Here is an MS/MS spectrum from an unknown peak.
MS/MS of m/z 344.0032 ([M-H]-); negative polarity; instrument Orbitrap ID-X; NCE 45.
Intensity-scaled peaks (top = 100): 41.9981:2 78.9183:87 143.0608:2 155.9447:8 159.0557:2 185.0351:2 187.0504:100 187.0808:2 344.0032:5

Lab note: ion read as [M-H]-, so M = 344.0032 + 1.0073 = 345.0105 Da.
The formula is C15H12BrN3O2 (-2.4 ppm, RDBE 11).
The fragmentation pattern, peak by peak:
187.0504 C10H7N2O2-, loss of C5H4BrN
155.9447 C5H3BrN-, loss of C10H8N2O2
78.9183 Br-, loss of C15H11N3O2; bromide
Our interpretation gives 5-BROMO-N-(2-OXO-1,2,3,4-TETRAHYDROQUINOLIN-6-YL)PYRIDINE-3-CARBOXAMIDE (C15H12BrN3O2): O=C1CCc2cc(NC(=O)c3cncc(Br)c3)ccc2N1
